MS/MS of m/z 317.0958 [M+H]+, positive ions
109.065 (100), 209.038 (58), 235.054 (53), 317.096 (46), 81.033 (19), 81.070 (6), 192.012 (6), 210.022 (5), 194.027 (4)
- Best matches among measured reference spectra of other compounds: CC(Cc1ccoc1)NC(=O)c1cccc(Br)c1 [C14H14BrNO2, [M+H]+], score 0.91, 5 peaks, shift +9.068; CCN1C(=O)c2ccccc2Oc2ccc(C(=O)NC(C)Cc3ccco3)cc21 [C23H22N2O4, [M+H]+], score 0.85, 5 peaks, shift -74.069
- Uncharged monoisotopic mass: 316.0882
- Chemical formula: C16H16N2O3S
- Compound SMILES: CC(Cc1ccoc1)NS(=O)(=O)c1cccc2cccnc12
- Instrument: Orbitrap ID-X
- Collision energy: NCE 20%
